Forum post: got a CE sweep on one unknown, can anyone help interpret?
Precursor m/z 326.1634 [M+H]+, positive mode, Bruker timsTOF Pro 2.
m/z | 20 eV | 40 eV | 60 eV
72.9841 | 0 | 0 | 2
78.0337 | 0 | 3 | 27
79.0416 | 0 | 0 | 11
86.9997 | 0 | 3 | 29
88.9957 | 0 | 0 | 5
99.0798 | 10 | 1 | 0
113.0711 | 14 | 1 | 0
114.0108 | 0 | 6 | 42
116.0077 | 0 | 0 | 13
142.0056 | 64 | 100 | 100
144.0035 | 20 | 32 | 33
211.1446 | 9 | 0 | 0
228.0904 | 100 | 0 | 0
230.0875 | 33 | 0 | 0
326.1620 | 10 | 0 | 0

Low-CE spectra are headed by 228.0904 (C10H15ClN3O+); high-CE spectra are headed by 142.0056 (C6H5ClNO+).
{"fragments": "228.0904 C10H15ClN3O+, 142.0056 C6H5ClNO+, 114.0108 C5H5ClN+, 113.0711 C5H9N2O+, 79.0416 C5H5N+, 78.0337 C5H4N+", "formula": "C16H24ClN3O2", "smiles": "c1c(Cl)cc(C(=O)N2CCN(C(=O)CC(C)(C)C)CC2)n1C", "name": "1-[4-(4-chloro-1-methyl-1H-pyrrole-2-carbonyl)piperazin-1-yl]-3,3-dimethylbutan-1-one"}
